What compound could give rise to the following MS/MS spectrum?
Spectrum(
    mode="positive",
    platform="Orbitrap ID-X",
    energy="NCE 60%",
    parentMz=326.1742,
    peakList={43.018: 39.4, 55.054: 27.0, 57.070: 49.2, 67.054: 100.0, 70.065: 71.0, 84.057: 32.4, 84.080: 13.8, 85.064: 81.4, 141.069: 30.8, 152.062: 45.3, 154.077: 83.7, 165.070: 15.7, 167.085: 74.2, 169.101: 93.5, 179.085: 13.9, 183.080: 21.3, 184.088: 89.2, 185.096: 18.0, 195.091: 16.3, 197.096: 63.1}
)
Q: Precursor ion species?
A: [M+H]+
Q: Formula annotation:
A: C20H23NO3
Q: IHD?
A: 10
Q: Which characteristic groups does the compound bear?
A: amide; benzene ring
Q: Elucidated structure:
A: Cc1ccc(-c2ccc(OCC(=O)NCC3CCCO3)cc2)cc1
